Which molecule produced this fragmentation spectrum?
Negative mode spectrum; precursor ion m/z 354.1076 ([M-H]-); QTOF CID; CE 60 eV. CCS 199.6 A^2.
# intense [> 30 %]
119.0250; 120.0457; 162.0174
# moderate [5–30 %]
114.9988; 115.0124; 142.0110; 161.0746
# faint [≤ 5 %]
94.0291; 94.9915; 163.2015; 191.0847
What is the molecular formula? C16H16F3N3O3. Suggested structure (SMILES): CC(C)(COc1ccc(C(F)(F)F)cn1)NC(=O)c1ccc(O)nc1. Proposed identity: 6-hydroxy-N-(2-methyl-1-{[5-(trifluoromethyl)pyridin-2-yl]oxy}propan-2-yl)pyridine-3-carboxamide.
